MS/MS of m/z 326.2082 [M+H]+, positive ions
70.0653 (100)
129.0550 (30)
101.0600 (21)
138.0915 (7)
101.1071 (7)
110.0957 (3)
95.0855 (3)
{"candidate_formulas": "C16H27N3O4 (+2.4 ppm), C14H32NO5P (-2.7 ppm), C9H24FN9O3 (+7.1 ppm), C16H28ClN5 (-7.4 ppm), C11H25F2N7O2 (-8.8 ppm); 22 CHNOPSFCl formulas within 10 ppm", "formula": "C16H27N3O4", "fragments": "138.0915 C8H12NO+, 129.0550 C6H9O3+, 101.1071 C5H13N2+, 101.0600 C5H9O2+, 70.0653 C4H8N+", "diagnostic_ions": "70.0653 = pyrrolinium (proline/pyrrolidine immonium)", "groups": "ester; amide; methoxy; tertiary amine; piperazine; pyrrolidine", "smiles": "COC(=O)CC(C)C(=O)N1CCCC1C(=O)N1CCN(C)CC1", "instrument": "Bruker timsTOF Pro 2", "collision_energy": "60 eV", "ccs": "167.3"}
